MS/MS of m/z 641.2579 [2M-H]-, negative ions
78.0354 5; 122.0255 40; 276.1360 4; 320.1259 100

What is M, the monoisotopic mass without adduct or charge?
321.1325
Determine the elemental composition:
C15H19N3O5
Label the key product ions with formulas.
320.1259 C15H18N3O5-, 122.0255 C6H4NO2-, 78.0354 C5H4N-
Inferred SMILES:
CNC(=O)C1(COC)CCCN1C(=O)c1ccc(C(=O)O)nc1
Name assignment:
5-[2-(methoxymethyl)-2-(methylcarbamoyl)pyrrolidine-1-carbonyl]pyridine-2-carboxylic acid
MS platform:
Bruker timsTOF Pro 2
Energy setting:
stepped 20/40/60 eV
Collision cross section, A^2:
248.7
